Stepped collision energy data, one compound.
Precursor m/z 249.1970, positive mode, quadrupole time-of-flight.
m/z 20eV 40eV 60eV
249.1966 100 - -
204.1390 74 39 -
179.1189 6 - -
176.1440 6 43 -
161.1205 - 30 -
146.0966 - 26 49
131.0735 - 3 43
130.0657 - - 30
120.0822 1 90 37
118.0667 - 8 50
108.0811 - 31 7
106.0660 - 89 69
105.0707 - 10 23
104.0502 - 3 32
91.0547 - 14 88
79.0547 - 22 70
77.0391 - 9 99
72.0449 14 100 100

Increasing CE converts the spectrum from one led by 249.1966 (C15H25N2O+) to one led by 72.0449 (C3H6NO+).
Question: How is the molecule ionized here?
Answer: [M+H]+
Question: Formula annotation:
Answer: C15H24N2O
Question: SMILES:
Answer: Cc1c(NCC(C)(C)C)cccc1C(=O)N(C)C
